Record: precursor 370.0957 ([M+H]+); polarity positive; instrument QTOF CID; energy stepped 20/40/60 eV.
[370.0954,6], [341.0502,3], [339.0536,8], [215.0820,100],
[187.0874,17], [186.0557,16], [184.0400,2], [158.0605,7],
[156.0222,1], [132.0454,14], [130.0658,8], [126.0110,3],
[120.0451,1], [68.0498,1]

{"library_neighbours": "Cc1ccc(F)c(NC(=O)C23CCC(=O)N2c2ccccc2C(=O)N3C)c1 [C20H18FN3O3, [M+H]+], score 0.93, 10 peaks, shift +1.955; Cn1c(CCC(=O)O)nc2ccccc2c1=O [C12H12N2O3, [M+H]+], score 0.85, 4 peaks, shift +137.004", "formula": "C19H16ClN3O3", "rdbe": "13", "smiles": "N12C(=O)CCC1(C(=O)Nc1ccc(Cl)cc1)N(C)C(=O)c1ccccc12", "name": "N-(4-chlorophenyl)-4-methyl-1,5-dioxo-1H,2H,3H,3aH,4H,5H-pyrrolo[1,2-a]quinazoline-3a-carboxamide"}
